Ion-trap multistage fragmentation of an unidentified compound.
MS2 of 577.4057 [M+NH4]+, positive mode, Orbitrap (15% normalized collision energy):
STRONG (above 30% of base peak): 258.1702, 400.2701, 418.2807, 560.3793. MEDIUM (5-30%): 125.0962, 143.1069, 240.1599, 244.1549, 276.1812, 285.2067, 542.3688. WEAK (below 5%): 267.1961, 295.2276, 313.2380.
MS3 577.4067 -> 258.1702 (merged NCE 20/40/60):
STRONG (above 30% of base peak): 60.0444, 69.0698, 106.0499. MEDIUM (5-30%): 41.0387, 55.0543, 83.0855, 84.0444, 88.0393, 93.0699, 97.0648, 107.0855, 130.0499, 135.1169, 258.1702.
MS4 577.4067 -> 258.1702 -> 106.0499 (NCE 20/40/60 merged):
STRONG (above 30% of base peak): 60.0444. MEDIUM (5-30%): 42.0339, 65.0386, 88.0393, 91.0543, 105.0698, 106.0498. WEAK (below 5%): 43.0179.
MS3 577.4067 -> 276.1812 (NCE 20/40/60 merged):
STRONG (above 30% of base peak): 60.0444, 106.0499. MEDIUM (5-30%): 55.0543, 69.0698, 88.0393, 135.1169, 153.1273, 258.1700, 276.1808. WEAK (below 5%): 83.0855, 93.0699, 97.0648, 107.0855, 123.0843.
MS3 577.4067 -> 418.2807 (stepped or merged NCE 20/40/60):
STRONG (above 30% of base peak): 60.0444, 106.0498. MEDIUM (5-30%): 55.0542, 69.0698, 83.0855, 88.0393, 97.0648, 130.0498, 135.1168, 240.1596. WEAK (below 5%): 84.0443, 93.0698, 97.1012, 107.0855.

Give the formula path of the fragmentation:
C29H57N2O9+ -(C16H33NO5)-> C13H24NO4+ -(C10H16O)-> C3H8NO3+
C29H57N2O9+ -(C16H31NO4)-> C13H26NO5+
C29H57N2O9+ -(C8H17NO2)-> C21H40NO7+
Formula: C29H53NO9
Class: Organic acids and derivatives > Carboxylic acids and derivatives > Amino acids, peptides, and analogues
Smiles: CC(C)CCCCC(CC(=O)NC(CO)C(=O)O)OC(=O)CC(CCC(C)C)OC(=O)CC(O)CCC(C)C
